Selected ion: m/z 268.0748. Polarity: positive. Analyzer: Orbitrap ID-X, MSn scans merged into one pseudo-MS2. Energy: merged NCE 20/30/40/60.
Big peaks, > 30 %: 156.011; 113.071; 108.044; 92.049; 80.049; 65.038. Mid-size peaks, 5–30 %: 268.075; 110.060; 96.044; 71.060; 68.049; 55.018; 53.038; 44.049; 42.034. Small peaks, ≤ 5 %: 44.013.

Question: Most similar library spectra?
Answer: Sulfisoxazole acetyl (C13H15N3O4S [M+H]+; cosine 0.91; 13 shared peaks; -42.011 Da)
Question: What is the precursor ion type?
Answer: [M+H]+
Question: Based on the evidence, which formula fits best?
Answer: C11H13N3O3S
Question: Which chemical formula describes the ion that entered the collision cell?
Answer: C11H14N3O3S+
Question: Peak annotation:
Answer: 156.011 C6H6NO2S+; 113.071 C5H9N2O+; 96.044 C5H6NO+; 92.049 C6H6N+; 80.049 C5H6N+; 71.060 C3H7N2+; 68.049 C4H6N+
Question: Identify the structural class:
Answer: Benzenesulfonamides
Question: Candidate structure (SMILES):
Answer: Cc1noc(NS(=O)(=O)c2ccc(N)cc2)c1C
Question: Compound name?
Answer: sulfisoxazole
